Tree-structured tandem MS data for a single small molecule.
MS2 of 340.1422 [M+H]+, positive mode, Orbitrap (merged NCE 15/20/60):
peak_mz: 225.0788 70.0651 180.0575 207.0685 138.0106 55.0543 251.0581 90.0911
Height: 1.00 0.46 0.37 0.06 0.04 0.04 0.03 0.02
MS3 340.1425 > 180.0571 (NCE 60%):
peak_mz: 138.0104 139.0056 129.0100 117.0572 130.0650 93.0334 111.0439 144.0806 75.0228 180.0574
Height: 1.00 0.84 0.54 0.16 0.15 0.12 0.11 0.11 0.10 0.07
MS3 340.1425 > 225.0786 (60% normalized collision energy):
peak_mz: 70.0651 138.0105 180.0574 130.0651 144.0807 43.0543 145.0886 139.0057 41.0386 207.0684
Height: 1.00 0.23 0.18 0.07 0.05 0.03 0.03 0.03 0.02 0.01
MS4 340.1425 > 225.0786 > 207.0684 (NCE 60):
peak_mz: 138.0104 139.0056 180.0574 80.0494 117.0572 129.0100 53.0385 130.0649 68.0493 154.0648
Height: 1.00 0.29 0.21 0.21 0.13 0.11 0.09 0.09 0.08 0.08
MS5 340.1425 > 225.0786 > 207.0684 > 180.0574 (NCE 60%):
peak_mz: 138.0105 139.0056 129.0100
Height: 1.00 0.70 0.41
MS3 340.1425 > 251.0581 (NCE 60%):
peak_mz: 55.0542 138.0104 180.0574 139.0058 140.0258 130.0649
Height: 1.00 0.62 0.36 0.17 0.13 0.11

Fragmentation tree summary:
C16H23ClN3O3+ -(C6H12N2O3)-> C10H11ClN+
C16H23ClN3O3+ -(C5H9NO2)-> C11H14ClN2O+ -(H2O)-> C11H12ClN2+ -(CHN)-> C10H11ClN+
C16H23ClN3O3+ -(C4H11NO)-> C12H12ClN2O2+
Q: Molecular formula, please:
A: C16H22ClN3O3
Q: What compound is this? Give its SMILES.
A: CCC(CO)NC(=O)NC1CCCN(c2ccccc2Cl)C1=O
